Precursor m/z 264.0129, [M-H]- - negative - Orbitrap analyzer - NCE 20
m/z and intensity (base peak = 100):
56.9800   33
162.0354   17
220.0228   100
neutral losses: CO2 (carbon dioxide) to 220.0228
formula: C12H8FNO3S
smiles: c1c(C=Cc2ncc(C(=O)O)s2)ccc(O)c1F
